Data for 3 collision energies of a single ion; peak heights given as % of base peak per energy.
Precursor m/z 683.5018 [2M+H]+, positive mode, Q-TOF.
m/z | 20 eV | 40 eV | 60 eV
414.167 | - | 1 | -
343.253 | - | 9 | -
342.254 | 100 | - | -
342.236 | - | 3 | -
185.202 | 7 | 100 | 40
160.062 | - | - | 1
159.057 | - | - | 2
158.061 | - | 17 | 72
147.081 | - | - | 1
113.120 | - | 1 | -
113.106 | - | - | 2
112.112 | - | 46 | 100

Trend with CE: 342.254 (C21H32N3O+) dominant early, 112.112 (C7H14N+) dominant late.
Formula:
C21H31N3O
Proposed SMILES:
CC(C)CN(Cc1c[nH]c(=O)c2ccccc12)CC1CCN(C)CC1
Record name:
4-({[(1-methylpiperidin-4-yl)methyl](2-methylpropyl)amino}methyl)-1,2-dihydroisoquinolin-1-one
